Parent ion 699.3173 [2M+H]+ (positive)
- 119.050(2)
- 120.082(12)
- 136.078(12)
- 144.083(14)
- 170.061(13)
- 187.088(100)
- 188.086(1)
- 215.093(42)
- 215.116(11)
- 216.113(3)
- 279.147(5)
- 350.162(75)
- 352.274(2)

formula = C19H19N5O2
name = 1-(4-{1-[(2-methylphenyl)formamido]ethyl}phenyl)-1H-1,2,3-triazole-4-carboxamide
smiles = c1cccc(C)c1C(=O)NC(C)c1ccc(-n2cc(C(N)=O)nn2)cc1
instrument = Bruker timsTOF Pro 2
collision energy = 40 eV
ccs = 263.9
